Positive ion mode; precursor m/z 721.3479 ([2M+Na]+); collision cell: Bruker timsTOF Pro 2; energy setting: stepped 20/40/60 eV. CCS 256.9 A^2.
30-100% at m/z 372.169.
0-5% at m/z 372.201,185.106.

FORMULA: C21H23N3O2
FRAGMENTS: 372.169 C21H23N3NaO2+
NAME: 2-(5-methoxy-1H-indol-3-yl)-1-[2-(6-methylpyridin-2-yl)pyrrolidin-1-yl]ethan-1-one
SMILES: COc1ccc2[nH]cc(CC(=O)N3CCCC3c3cccc(C)n3)c2c1
